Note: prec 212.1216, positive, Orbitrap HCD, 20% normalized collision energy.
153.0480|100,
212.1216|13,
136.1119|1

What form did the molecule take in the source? [M+H]+
Neutral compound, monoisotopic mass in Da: 211.1143
Neutral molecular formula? C10H17N3S
Give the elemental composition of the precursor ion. C10H18N3S+
Fragment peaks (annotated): 153.0480 C7H9N2S+
Resolved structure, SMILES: CCCNC1CCc2nc(N)sc2C1
